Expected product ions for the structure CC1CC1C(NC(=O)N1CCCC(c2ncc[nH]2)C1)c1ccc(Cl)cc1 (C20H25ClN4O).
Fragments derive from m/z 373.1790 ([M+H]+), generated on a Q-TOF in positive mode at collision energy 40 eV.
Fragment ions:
115.0549	81
116.0625	59
125.0159	255
128.0628	118
129.0705	345
143.0862	445
144.0940	999
151.0316	499
152.1189	64
164.0394	55
178.0983	528
179.0628	845
